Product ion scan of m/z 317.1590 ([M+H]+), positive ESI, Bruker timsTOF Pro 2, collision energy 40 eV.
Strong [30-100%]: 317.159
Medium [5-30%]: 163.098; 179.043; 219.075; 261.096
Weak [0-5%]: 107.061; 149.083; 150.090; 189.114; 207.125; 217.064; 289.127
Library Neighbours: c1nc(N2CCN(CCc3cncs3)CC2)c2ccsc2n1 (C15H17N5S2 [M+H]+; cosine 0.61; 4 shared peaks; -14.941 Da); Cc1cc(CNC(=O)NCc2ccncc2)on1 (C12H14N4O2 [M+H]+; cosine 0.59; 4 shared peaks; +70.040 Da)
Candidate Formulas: C14H19F3N4O (+2.0 ppm), C16H25FO3S (+2.8 ppm), C14H27F3S2 (+3.5 ppm), C12H24N6S2 (+4.2 ppm); 38 CHNOPSFCl formulas within 10 ppm
Formula: C14H19F3N4O
Fragments: 261.096 C10H12F3N4O+, 207.125 C10H15N4O+, 189.114 C10H13N4+, 163.098 C8H11N4+
Groups: morpholine, pyrimidine, trifluoromethyl
Smiles: CC1(C)CN(c2cc(NC3CC3)ncn2)CC(C(F)(F)F)O1
